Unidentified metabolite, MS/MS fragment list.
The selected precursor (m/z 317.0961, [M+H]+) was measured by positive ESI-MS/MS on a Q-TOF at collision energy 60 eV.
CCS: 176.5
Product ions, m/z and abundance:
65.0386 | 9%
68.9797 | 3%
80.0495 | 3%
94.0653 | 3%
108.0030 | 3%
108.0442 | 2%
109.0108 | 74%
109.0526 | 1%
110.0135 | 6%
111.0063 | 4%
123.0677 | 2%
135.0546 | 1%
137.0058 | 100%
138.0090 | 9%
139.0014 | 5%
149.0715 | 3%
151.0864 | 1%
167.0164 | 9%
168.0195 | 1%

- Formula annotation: C16H16N2O3S
- What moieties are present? amide, pyridine, thiophene
- Elucidated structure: Cc1cnc2c(c1)N(C(=O)c1cc3c(s1)CCOC3)CCO2
